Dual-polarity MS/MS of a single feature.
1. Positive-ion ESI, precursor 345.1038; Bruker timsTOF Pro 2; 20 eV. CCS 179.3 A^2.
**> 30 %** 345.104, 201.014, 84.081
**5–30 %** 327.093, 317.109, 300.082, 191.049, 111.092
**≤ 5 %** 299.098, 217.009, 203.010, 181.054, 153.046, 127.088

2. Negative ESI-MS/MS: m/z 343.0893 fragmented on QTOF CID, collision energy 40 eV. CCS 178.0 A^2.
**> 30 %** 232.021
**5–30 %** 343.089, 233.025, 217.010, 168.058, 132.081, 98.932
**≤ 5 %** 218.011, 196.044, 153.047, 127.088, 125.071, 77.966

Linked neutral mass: 344.0965 from 345.1038 as [M+H]+; 344.0966 from 343.0893 as [M-H]-
1. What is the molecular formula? C15H21ClN2O3S
2. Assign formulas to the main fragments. from the [M+H]+ precursor, 327.093 C15H20ClN2O2S+; 300.082 C14H19ClNO2S+; 201.014 C9H10ClOS+; 111.092 C6H11N2+; 84.081 C5H10N+
3. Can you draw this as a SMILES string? C(C)(C)c1ccc(Cl)c(S(=O)(=O)NC2CCCCNC2=O)c1
